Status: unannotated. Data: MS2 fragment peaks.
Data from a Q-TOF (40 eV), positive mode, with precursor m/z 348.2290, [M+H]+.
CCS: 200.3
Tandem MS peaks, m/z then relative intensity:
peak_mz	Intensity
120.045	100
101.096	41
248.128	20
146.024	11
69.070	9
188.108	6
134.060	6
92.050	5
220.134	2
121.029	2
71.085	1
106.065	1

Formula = C19H29N3O3
Smiles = c1cc(NC(=O)C(OC)C(C)CC)ccc1C(=O)N1CCN(C)CC1
